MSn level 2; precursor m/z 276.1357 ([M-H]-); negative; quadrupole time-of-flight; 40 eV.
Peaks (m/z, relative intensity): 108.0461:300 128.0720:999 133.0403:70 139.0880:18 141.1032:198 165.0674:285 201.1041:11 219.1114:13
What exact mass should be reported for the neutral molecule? 277.1426
Interpret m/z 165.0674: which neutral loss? C6H9NO
Anyone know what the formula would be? C14H19N3O3
What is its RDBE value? 7
Functional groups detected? amide; pyridine; piperidine
What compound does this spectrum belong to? N-methyl-1-(6-methyl-2-oxo-1,2-dihydropyridine-3-carbonyl)piperidine-2-carboxamide
Output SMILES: CNC(=O)C1CCCCN1C(=O)c1ccc(C)[nH]c1=O
